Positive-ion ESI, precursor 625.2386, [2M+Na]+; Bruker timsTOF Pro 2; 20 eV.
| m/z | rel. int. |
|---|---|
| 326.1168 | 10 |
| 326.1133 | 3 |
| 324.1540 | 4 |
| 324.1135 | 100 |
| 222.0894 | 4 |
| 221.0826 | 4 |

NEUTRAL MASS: 301.1249
FORMULA: C16H19N3OS
SMILES: c1(C)nc(-c2ccccc2)sc1CNC(=O)N1CCCC1
NAME: N-[(4-methyl-2-phenyl-1,3-thiazol-5-yl)methyl]pyrrolidine-1-carboxamide
